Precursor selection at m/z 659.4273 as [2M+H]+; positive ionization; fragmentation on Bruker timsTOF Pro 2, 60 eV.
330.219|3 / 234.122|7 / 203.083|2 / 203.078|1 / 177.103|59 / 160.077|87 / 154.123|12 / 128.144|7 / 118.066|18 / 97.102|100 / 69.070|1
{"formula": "C19H27N3O2", "precursor_ion": "C38H55N6O4+", "smiles": "CN(C(=O)NCC1CC(=O)Nc2ccccc21)C1CCCCCC1", "name": "1-cycloheptyl-1-methyl-3-[(2-oxo-1,2,3,4-tetrahydroquinolin-4-yl)methyl]urea"}
